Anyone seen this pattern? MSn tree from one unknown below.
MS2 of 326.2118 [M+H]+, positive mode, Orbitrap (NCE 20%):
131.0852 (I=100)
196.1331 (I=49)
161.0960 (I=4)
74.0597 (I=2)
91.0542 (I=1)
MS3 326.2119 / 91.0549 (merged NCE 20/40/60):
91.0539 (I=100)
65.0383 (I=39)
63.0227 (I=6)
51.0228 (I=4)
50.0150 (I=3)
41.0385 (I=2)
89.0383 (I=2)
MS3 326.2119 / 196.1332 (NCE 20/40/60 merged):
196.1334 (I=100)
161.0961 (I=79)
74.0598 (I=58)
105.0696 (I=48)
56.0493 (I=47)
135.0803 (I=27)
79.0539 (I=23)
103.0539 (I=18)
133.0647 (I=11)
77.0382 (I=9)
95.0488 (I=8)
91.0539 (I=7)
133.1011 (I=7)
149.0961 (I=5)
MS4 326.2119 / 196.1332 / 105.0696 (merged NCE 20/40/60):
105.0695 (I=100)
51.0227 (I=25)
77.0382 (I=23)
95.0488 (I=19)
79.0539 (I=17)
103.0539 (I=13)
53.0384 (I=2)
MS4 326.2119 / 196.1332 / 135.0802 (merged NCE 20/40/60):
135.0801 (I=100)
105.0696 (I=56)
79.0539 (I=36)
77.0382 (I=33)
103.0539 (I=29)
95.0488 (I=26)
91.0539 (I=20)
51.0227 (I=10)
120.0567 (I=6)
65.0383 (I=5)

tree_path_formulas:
C21H28NO2+, minus C14H21NO2 gives C7H7+
C21H28NO2+, minus C10H10 gives C11H18NO2+, minus C3H9NO2 gives C8H9+
C21H28NO2+, minus C10H10 gives C11H18NO2+, minus C2H7NO gives C9H11O+
1. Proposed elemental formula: C21H27NO2
2. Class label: Benzenoids > Tetralins
3. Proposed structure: CCc1ccccc1OCC(O)CNC1CCCc2ccccc21
